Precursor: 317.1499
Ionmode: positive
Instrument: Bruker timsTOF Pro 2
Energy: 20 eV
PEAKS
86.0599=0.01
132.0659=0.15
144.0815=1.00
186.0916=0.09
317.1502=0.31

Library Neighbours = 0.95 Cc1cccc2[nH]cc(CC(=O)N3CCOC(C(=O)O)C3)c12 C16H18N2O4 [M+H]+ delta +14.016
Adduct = [M+H]+
Formula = C17H20N2O4
Smiles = Cn1cc(CCC(=O)N2CCOC(C(=O)O)C2)c2ccccc21
Name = 4-[3-(1-methyl-1H-indol-3-yl)propanoyl]morpholine-2-carboxylic acid
